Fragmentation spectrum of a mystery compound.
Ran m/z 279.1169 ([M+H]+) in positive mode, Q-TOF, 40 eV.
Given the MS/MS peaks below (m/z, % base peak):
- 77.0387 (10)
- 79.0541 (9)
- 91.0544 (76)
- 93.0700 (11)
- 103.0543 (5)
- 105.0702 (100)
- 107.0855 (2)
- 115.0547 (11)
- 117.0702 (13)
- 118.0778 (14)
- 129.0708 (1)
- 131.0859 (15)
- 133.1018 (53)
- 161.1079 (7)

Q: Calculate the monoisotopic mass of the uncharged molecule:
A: 278.1089
Q: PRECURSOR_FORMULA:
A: C14H19N2O2S+
Q: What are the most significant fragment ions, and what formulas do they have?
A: 133.1018 C10H13+, 131.0859 C10H11+, 118.0778 C9H10+, 117.0702 C9H9+, 115.0547 C9H7+, 79.0541 C6H7+, 77.0387 C6H5+
Q: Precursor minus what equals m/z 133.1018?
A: C4H6N2O2S
Q: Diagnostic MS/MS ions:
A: 77.0387 = phenyl
Q: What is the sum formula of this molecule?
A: C14H18N2O2S
Q: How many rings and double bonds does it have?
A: 7
Q: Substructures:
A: benzene ring; pyrazole
Q: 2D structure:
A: c1cc(C(C)(C)C)ccc1S(=O)(=O)n1ccc(C)n1
